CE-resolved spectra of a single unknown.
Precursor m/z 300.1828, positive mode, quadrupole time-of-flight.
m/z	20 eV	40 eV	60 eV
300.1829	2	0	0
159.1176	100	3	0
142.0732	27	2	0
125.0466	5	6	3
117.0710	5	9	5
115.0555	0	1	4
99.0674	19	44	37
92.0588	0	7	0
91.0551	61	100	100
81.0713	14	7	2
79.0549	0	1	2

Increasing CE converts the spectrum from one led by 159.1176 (C12H15+) to one led by 91.0551 (C7H7+).
1. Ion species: [M+H]+
2. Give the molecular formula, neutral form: C16H21N5O
3. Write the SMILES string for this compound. Cn1ncnc1NC(=O)NC(c1ccccc1)C1CCCC1
